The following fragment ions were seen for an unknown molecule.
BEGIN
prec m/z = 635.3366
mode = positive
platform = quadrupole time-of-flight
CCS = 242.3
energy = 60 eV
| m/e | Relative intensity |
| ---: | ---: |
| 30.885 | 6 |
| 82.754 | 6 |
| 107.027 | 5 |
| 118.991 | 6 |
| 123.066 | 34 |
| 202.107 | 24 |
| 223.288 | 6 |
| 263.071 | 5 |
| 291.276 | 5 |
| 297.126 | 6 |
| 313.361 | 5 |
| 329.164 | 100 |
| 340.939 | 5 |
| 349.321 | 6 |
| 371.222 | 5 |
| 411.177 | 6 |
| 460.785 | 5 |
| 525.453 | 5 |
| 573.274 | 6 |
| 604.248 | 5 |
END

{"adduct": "[2M+Na]+", "fragments": "329.164 C17H23FN2NaO2+", "formula": "C17H23FN2O2", "groups": "amide, tertiary amine, benzene ring, pyrrolidine, aryl fluoride", "smiles": "O=C(NCC1CCCO1)C1CCCN1Cc1ccc(F)cc1"}
